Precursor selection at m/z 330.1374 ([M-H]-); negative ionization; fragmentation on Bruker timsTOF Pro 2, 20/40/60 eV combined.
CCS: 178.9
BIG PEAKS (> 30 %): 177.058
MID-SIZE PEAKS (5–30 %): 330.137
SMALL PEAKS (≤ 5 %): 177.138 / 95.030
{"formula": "C16H18FN5O2", "smiles": "O=C(CCCNC(=O)C1CC1)Nc1nc(-c2ccccc2F)n[nH]1"}
